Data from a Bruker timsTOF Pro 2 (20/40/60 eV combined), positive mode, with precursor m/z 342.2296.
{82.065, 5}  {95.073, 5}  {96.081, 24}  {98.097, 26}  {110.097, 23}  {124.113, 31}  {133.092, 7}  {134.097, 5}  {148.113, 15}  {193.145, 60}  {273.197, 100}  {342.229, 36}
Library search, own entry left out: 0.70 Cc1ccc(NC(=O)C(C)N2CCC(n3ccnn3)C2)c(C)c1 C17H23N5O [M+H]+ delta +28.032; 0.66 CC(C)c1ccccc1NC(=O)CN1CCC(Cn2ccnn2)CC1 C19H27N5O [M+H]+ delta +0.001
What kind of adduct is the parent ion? [M+H]+
Elemental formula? C19H27N5O
Which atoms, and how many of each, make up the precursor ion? C19H28N5O+
Determine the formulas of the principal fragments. 273.197 C17H25N2O+; 193.145 C10H17N4+; 148.113 C10H14N+; 134.097 C9H12N+; 124.113 C8H14N+; 110.097 C7H12N+; 98.097 C6H12N+; 96.081 C6H10N+
Which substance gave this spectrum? N-(2,6-dimethylphenyl)-2-{4-[(1H-1,2,3-triazol-1-yl)methyl]piperidin-1-yl}propanamide
What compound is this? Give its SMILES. Cc1cccc(C)c1NC(=O)C(C)N1CCC(Cn2ccnn2)CC1
